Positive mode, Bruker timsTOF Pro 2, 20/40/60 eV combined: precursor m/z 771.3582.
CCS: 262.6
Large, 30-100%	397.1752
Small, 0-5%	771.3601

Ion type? [2M+Na]+
Suggest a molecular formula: C20H26N2O5
Parent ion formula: C40H52N4NaO10+
